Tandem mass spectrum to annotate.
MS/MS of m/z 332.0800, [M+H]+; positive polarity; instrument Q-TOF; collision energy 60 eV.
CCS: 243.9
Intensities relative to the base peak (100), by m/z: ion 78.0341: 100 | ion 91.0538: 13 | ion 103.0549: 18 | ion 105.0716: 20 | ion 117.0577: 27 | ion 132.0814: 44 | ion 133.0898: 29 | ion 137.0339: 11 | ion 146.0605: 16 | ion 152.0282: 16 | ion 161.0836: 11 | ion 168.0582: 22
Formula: C16H14ClN3O3
Smiles: Cc1cc(C)c(NC(=O)Cn2c(=O)oc3cccnc32)c(Cl)c1
Name: N-(2-chloro-4,6-dimethylphenyl)-2-{2-oxo-2H,3H-[1,3]oxazolo[4,5-b]pyridin-3-yl}acetamide
